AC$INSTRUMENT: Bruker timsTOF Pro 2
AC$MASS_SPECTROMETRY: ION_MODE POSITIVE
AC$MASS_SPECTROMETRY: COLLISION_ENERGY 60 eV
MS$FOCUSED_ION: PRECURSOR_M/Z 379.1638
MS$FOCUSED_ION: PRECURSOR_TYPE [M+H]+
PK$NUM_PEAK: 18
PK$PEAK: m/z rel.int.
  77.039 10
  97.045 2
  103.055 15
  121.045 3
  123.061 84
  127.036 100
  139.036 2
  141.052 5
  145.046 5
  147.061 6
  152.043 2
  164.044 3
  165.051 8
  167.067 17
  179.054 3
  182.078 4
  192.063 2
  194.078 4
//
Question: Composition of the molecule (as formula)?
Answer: C20H21F3N2O2
Question: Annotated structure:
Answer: C1C(O)CC(c2cc(F)ccc2F)N1CC(=O)NCc1ccc(C)c(F)c1
